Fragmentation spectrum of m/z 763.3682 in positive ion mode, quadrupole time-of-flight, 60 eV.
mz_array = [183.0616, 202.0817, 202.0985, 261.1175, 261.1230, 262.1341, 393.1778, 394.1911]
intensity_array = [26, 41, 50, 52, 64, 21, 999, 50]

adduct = [2M+Na]+
formula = C21H26N2O4
fragments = 393.1778 C21H26N2NaO4+; 261.1230 C14H17N2O3+
smiles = CCNC(=O)COc1ccc(CNC2c3ccccc3CC2O)cc1OC
